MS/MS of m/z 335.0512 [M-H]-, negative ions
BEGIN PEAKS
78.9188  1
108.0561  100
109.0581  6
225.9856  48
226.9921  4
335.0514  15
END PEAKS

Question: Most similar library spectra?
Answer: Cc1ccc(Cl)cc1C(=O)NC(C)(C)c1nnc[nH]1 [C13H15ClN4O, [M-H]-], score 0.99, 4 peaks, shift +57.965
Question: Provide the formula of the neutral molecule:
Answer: C14H17BrN4O
Question: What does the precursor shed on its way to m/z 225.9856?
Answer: C5H7N3
Question: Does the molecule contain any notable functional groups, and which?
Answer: amide, benzene ring, aryl bromide
Question: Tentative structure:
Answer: CCc1ccc(Br)cc1C(=O)NC(C)(C)c1c[nH]nn1
Question: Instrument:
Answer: Bruker timsTOF Pro 2
Question: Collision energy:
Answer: 20 eV
Question: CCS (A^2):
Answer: 254.9
